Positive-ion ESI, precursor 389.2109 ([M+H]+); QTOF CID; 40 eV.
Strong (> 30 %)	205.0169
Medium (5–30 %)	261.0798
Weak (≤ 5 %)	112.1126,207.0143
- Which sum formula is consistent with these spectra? C21H29ClN4O
- Putative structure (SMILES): CC(C)(C)n1cc(C(=O)NCCC2CCCNC2)c(-c2ccccc2Cl)n1
